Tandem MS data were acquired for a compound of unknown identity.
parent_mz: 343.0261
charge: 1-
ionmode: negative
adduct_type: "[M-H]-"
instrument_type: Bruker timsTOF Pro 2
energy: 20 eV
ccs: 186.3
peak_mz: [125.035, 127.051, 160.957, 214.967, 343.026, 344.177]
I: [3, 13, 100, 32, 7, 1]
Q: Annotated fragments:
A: 214.967 C9H5Cl2O2-; 160.957 C6H3Cl2O-; 127.051 C5H7N2O2-
Q: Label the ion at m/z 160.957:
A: C6H3Cl2O-
Q: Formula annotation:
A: C14H14Cl2N2O4
Q: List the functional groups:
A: amide; carbamate; benzene ring; aryl chloride
Q: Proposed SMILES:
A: CC(Oc1ccc(Cl)cc1Cl)C(=O)N1CC2(CNC(=O)O2)C1
